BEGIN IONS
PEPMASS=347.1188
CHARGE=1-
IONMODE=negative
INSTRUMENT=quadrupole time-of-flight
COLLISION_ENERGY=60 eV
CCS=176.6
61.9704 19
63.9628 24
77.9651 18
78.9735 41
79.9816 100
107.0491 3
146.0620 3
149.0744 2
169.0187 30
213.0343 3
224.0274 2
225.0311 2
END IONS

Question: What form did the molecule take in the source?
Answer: [M-H]-
Question: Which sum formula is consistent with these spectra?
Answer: C16H20N4O3S
Question: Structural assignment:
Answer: Cc1ccc(C(=O)N2CCCC2c2cnn(C)c2)cc1S(N)(=O)=O
